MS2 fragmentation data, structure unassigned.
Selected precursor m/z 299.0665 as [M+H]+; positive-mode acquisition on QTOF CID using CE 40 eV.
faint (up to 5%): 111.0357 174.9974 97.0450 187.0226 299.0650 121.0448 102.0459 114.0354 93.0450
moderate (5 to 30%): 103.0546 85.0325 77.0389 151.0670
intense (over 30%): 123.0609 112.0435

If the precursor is [M+H]+, then M = 299.0665 - 1.0073 = 298.0592 Da.
Mass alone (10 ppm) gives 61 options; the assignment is C13H12F2N2O2S, error +1.6 ppm, RDBE 8.
Observed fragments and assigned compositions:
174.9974 C5H4FN2O2S+, loss of C8H9F
123.0609 C8H8F+, loss of C5H5FN2O2S
111.0357 C5H4FN2+, loss of C8H9FO2S
103.0546 C8H7+, loss of C5H6F2N2O2S
77.0389 C6H5+, loss of C7H8F2N2O2S; phenyl
The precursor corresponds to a C13H12F2N2O2S species with structure Cc1cc(S(=O)(=O)Nc2ccncc2F)cc(C)c1F.
